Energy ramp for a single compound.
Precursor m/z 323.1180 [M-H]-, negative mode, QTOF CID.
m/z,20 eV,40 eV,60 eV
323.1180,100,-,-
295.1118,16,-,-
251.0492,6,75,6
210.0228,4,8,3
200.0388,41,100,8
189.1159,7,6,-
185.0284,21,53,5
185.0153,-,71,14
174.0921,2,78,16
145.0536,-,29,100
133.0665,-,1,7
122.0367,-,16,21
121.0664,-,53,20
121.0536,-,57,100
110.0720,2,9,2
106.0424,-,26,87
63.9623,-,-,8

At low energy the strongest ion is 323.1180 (C14H19N4O3S-), but at high energy 121.0536 (C5H5N4-) outgrows it.
1. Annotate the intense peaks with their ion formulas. 200.0388 C8H10NO3S-; 185.0284 C8H9O3S-; 185.0153 C5H5N4O2S-; 121.0664 C8H9O-; 121.0536 C5H5N4-; 106.0424 C5H4N3-
2. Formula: C14H20N4O3S
3. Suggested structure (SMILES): COc1ccc(S(=O)(=O)NCc2cn(C(C)C)nn2)c(C)c1
